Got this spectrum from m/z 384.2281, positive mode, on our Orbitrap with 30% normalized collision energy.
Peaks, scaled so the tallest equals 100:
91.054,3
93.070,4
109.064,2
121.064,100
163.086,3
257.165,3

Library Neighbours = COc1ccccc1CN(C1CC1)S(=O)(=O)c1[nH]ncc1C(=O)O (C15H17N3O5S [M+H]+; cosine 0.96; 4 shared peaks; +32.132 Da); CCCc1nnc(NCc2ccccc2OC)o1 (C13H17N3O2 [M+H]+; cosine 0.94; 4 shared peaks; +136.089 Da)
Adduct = [M+H]+
Formula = C22H29N3O3
Precursor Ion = C22H30N3O3+
Fragments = 121.064 C8H9O+; 93.070 C7H9+
Diagnostic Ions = 91.054 = benzyl/tropylium
Smiles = COc1ccccc1CN(CC1CCCO1)C(=O)c1c2c(nn1C)CCCC2
